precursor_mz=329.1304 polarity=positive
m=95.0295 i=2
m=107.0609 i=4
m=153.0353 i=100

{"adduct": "[M+H]+", "neutral_mass": "328.1223", "formula": "C18H17FN2O3", "fragments": "153.0353 C8H6FO2+; 107.0609 C6H7N2+", "smiles": "N(C(=O)C1CC1)c1ccc(NC(=O)c2ccc(OC)cc2F)cc1", "instrument": "Bruker timsTOF Pro 2", "collision_energy": "40 eV", "ccs": "182.7"}
